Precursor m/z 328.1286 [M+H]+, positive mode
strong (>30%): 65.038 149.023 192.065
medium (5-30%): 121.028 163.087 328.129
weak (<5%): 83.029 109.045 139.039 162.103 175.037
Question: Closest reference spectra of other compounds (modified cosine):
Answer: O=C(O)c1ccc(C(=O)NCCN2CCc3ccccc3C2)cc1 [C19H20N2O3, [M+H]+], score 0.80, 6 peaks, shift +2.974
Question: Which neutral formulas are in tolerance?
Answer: C9H21N5O6S (+0.2 ppm), C17H17N3O4 (-1.8 ppm), C12H17F4N3O3 (+2.2 ppm), C10H17N9O2S (-3.9 ppm), C12H20F3N3O2S (-4.6 ppm); 26 CHNOPSFCl formulas within 5 ppm
Question: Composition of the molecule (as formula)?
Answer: C17H17N3O4
Question: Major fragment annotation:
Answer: 192.065 C10H10NO3+; 149.023 C8H5O3+; 65.038 C5H5+
Question: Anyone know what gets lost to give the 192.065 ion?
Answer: C7H8N2O
Question: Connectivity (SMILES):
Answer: O=C(NCCn1nc(C2CC2)ccc1=O)c1ccc2c(c1)OCO2
Question: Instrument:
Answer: Orbitrap ID-X, MSn scans merged into one pseudo-MS2
Question: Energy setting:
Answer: merged NCE 20/30/40/60
